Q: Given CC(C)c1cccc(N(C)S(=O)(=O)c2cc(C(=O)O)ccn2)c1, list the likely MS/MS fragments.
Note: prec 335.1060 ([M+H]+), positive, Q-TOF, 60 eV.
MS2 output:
peak_mz=134.0968 | I=1.00 | label=C9H12N+; peak_mz=119.0734 | I=0.52; peak_mz=121.0890 | I=0.31; peak_mz=149.1199 | I=0.14 | label=C10H15N+; peak_mz=106.0656 | I=0.11 | label=C7H8N+; peak_mz=148.1123 | I=0.10 | label=C10H14N+; peak_mz=118.0657 | I=0.08; peak_mz=213.0661 | I=0.06; peak_mz=107.0730 | I=0.06 | label=C7H9N+; peak_mz=133.0885 | I=0.05 | label=C9H11N+
Ion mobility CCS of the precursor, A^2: 177.9
